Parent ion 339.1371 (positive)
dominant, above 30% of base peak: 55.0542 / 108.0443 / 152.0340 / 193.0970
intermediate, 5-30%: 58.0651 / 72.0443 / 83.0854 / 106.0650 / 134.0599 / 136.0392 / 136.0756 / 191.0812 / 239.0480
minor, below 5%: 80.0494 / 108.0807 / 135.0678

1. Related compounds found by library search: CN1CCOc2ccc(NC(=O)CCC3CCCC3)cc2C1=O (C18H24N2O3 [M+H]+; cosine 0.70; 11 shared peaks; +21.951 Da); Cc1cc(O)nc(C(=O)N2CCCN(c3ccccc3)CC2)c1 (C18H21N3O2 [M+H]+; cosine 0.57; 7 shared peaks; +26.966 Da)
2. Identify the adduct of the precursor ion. [M+H]+
3. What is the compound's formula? C16H22N2O4S
4. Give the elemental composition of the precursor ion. C16H23N2O4S+
5. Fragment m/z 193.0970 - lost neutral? C6H10O2S
6. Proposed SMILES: CN1CCOc2ccc(NS(=O)(=O)C3CCCCC3)cc2C1=O
7. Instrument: Orbitrap ID-X
8. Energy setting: 60% (normalized)
